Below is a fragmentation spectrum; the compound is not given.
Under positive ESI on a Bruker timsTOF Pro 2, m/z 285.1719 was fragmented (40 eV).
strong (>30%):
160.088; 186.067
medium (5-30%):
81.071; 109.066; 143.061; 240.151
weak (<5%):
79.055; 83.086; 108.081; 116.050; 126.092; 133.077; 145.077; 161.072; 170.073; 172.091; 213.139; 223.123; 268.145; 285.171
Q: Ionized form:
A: [M+H]+
Q: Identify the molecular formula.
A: C16H20N4O
Q: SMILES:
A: Cc1cccc2ncnc(NC3CCCCC3C(N)=O)c12
